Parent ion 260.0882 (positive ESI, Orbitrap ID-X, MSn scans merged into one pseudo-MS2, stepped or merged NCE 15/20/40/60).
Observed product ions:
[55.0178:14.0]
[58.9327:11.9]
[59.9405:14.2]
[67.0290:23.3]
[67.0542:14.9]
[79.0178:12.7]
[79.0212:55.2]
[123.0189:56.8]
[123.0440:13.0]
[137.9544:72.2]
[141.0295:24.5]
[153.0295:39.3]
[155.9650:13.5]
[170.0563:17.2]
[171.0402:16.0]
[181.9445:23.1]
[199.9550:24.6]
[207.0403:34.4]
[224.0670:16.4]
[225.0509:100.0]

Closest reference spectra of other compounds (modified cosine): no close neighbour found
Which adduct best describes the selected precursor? [M+H]+
Enter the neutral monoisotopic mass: 259.0804
Candidate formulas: C15H11F2NO (+0.2 ppm), C7H13ClF3N5 (-0.9 ppm), C5H9F4N7O (+1.7 ppm), C9H13N3O6 (+1.9 ppm), C18H10FN (+4.6 ppm); 13 CHNOPSFCl formulas within 5 ppm
Composition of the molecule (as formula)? C9H13N3O6
Major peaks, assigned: 225.0509 C9H9N2O5+; 224.0670 C9H10N3O4+; 207.0403 C9H7N2O4+; 170.0563 C6H8N3O3+; 153.0295 C6H5N2O3+; 141.0295 C5H5N2O3+; 123.0189 C5H3N2O2+; 67.0290 C3H3N2+
Sum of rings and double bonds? 5
Which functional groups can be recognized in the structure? amide; alcohol; pyrazole
Elucidated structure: NC(=O)c1n[nH]c(C2OC(CO)C(O)C2O)c1O
Compound: Pyrazofurin
From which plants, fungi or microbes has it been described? Streptomyces candidus, Streptomyces sparsogenes
